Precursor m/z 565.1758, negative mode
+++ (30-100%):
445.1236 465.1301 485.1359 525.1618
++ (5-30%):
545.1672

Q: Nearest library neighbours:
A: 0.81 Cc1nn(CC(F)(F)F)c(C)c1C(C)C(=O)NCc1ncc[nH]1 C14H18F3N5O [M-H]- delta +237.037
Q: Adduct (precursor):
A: [M-H]-
Q: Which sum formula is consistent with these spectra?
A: C27H25F3N8OS
Q: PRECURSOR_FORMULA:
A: C27H24F3N8OS-
Q: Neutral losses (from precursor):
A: FH (hydrogen fluoride) to 545.1672
Q: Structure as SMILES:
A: N#Cc1cc2cc(CN3CCC(Nc4ncnc5sc(CC(F)(F)F)cc45)CC3)c(O)cc2n1Cc1cn[nH]c1
Q: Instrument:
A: Orbitrap ID-X
Q: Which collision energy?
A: 20% (normalized)
